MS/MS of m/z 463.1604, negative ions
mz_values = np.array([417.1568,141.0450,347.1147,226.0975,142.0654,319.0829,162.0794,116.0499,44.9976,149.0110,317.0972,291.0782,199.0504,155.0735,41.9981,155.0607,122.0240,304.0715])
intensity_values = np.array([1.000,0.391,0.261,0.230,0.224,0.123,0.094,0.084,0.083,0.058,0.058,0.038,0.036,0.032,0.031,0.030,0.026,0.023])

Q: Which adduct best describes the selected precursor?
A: [M+HCOO]-
Q: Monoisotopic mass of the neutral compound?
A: 418.1641
Q: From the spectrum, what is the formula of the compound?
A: C23H22N4O4
Q: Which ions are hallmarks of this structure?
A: 41.9981 = cyanate
Q: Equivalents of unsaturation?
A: 15
Q: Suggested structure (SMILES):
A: n1nc(-c2cc3ccccc3n2CC(=O)Nc2ccc3c(c2)OCCO3)oc1CCC
Q: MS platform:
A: Orbitrap ID-X, MSn scans merged into one pseudo-MS2
Q: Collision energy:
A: stepped or merged NCE 15/20/40/60
